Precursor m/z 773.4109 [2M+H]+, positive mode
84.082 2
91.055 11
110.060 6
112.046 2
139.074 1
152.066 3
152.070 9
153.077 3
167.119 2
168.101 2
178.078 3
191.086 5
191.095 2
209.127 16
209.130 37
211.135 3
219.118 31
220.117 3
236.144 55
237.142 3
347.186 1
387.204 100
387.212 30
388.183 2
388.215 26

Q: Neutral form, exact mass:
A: 386.1994
Q: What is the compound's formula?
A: C25H26N2O2
Q: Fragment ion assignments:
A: 236.144 C17H18N+; 219.118 C17H15+; 191.086 C15H11+; 178.078 C14H10+; 152.070 C8H10NO2+; 110.060 C6H8NO+; 91.055 C7H7+
Q: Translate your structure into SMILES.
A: Cc1noc(C)c1CCC(=O)NCC1CC2c3ccccc3C1c1ccccc12
Q: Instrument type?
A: Bruker timsTOF Pro 2
Q: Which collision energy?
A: 60 eV
Q: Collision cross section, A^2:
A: 279.3
